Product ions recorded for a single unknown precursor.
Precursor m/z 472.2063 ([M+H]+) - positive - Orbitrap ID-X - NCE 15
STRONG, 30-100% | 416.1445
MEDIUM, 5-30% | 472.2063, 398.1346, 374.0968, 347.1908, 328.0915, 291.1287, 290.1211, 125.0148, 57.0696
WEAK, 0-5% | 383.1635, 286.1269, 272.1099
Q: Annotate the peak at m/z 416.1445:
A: C23H27ClNO2S+
Q: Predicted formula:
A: C27H34ClNO2S
Q: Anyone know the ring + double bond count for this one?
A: 11
Q: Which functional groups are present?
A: carboxylic acid, thioether, benzene ring, indole, aryl chloride
Q: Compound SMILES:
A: CC(C)c1ccc2c(c1)c(SC(C)(C)C)c(CC(C)(C)C(=O)O)n2Cc1ccc(Cl)cc1
